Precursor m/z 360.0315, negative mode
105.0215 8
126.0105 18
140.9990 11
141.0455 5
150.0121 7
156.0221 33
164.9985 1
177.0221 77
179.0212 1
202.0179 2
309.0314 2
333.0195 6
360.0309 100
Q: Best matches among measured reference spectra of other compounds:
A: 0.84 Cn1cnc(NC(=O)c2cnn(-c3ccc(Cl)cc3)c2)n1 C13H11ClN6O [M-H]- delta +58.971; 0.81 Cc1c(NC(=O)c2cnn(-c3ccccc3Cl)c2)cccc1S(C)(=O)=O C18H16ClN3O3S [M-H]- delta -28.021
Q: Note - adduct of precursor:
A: [M-H]-
Q: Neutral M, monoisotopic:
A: 361.0385
Q: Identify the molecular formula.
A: C17H13Cl2N3O2
Q: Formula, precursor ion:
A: C17H12Cl2N3O2-
Q: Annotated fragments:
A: 177.0221 C9H6ClN2-; 156.0221 C7H7ClNO-; 141.0455 C9H5N2-; 126.0105 C6H5ClN-
Q: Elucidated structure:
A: COc1ccc(Cl)c(NC(=O)c2cnn(-c3cccc(Cl)c3)c2)c1
Q: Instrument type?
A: Bruker timsTOF Pro 2
Q: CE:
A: stepped 20/40/60 eV
Q: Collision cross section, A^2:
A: 206.5
